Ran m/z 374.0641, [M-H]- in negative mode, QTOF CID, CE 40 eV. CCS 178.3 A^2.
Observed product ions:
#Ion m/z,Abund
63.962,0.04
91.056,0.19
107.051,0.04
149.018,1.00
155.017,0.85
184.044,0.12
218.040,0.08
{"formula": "C17H17N3O3S2", "smiles": "Cc1ccc(S(=O)(=O)N(C)CC(=O)Nc2nc3ccccc3s2)cc1"}
